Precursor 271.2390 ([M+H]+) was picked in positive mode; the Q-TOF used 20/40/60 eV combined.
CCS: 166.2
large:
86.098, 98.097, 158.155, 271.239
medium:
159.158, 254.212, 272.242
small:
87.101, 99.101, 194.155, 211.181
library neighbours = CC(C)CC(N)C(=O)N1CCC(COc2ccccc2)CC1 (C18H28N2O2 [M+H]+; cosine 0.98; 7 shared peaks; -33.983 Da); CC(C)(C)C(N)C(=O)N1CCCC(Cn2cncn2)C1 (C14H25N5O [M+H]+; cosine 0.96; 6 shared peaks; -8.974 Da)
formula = C15H30N2O2
fragments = 158.155 C9H20NO+; 98.097 C6H12N+; 86.098 C5H12N+
smiles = C1CCN(C(=O)C(N)CC(C)C)CCC1OCCC
name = (2S)-2-amino-4-methyl-1-(4-propoxyazepan-1-yl)pentan-1-one
